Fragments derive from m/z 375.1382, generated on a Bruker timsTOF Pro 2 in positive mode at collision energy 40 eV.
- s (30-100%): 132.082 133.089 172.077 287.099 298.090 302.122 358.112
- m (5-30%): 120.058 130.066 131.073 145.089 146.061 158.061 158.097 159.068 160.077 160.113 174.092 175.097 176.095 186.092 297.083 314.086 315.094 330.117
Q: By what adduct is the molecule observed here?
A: [M+H]+
Q: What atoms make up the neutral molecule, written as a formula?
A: C19H22N2O4S
Q: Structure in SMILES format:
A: CS(=O)(=O)c1cccc(OCCN2CCCc3c(C(N)=O)cccc32)c1
Q: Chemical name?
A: 1-[2-(3-methanesulfonylphenoxy)ethyl]-1,2,3,4-tetrahydroquinoline-5-carboxamide
